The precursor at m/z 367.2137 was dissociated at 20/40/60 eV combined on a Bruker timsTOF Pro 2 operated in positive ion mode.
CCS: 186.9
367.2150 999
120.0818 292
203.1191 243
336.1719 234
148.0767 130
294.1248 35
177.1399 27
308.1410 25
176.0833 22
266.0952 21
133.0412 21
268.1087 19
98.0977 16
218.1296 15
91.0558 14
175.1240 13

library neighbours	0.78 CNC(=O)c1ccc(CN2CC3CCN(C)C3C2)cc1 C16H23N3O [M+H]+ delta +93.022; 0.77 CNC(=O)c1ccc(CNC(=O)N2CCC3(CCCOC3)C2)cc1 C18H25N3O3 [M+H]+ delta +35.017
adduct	[M+H]+
candidate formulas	C21H26N4O2 (+2.3 ppm), C17H31FO7 (+2.8 ppm), C16H27ClN8 (+4.7 ppm), C17H22N10 (+9.6 ppm); 40 CHNOPSFCl formulas within 10 ppm
formula	C21H26N4O2
fragments	336.1719 C20H22N3O2+, 294.1248 C17H16N3O2+, 203.1191 C12H15N2O+, 148.0767 C9H10NO+, 120.0818 C8H10N+
smiles	CNC(=O)c1ccc(CNC(=O)c2ccc(N3CCC(C)CC3)nc2)cc1
